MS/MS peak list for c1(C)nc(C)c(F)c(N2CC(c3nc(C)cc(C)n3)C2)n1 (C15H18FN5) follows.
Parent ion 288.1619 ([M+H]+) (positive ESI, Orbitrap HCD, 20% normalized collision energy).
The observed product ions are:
95.0601 8
112.0754 3
125.1070 3
135.0915 5
147.0913 3
154.0773 16
288.1619 100
